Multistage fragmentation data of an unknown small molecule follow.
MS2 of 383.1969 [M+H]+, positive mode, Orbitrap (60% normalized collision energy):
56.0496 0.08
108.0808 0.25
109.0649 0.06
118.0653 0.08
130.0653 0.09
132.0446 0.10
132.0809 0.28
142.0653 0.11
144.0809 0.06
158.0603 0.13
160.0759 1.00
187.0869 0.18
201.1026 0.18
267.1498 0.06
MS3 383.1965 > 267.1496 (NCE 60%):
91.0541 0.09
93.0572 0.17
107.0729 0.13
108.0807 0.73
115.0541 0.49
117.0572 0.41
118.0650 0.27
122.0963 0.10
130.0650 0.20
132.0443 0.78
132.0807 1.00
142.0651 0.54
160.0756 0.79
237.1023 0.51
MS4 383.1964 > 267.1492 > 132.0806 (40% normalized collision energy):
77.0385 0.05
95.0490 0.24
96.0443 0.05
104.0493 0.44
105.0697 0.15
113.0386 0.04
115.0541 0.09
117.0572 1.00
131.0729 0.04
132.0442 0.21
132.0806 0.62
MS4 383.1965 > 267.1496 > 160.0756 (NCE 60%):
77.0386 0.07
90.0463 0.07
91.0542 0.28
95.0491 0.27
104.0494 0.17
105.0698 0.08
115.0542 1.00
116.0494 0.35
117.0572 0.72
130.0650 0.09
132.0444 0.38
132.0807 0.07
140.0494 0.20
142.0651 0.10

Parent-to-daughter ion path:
C22H27N2O4+ -(C5H8O3)-> C17H19N2O+ -(C8H9NO)-> C9H10N+
C22H27N2O4+ -(C5H8O3)-> C17H19N2O+ -(C7H9N)-> C10H10NO+
formula	C22H26N2O4
class	Indolizidines
smiles	c12ccccc1NC(=O)C21CCN2CC(C=C)C(C(=COC)C(=O)OC)CC21
